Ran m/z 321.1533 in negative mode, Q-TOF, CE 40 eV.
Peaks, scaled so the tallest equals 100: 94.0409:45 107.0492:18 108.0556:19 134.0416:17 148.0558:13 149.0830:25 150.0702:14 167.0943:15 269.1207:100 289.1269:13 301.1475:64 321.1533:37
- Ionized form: [M-H]-
- Exact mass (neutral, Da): 322.1605
- Formula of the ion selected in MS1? C16H19F2N4O-
- Write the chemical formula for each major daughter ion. 301.1475 C16H18FN4O-; 289.1269 C15H15F2N4-; 269.1207 C15H14FN4-; 167.0943 C7H11N4O-; 149.0830 C7H9N4-; 108.0556 C5H6N3-; 107.0492 C7H7O-; 94.0409 C4H4N3-
- Which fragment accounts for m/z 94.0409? C4H4N3-
- Which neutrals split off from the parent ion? FH (hydrogen fluoride) to 301.1475; CH4O (methanol) to 289.1269
- Formula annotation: C16H20F2N4O
- Count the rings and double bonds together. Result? 8
- Substructure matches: methoxy, tertiary amine, benzene ring, pyrrolidine, aryl fluoride
- Structure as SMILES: C1(OC)CN(CCCc2c(F)cccc2F)CC1c1c[nH]nn1
- Give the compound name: 4-[(3S,4S)-1-[3-(2,6-difluorophenyl)propyl]-4-methoxypyrrolidin-3-yl]-1H-1,2,3-triazole
